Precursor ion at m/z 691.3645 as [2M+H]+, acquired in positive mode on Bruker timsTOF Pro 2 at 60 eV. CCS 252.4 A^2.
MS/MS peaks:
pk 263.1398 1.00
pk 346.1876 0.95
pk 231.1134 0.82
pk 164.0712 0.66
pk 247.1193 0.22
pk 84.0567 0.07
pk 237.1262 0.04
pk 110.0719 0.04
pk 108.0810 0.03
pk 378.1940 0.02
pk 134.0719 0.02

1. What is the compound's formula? C17H23N5O3
2. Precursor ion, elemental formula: C34H47N10O6+
3. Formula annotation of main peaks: 346.1876 C17H24N5O3+, 263.1398 C14H19N2O3+, 231.1134 C13H15N2O2+
4. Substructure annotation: amide; methoxy; pyridine; pyrrolidine
5. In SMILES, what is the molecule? n1(C)cnnc1C1CC(OC)CN1C(=O)c1cc(O)nc(C(C)C)c1
